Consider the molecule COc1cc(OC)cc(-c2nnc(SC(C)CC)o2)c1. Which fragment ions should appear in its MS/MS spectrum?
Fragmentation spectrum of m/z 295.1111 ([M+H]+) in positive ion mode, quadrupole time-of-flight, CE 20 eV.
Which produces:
163.063; 3 / 165.056; 2 / 181.074; 2 / 196.044; 18 / 205.062; 5 (C10H9N2O3+) / 239.049; 100 (C10H11N2O3S+) / 295.112; 10 (C14H19N2O3S+)
Ion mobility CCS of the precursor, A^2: 171.5
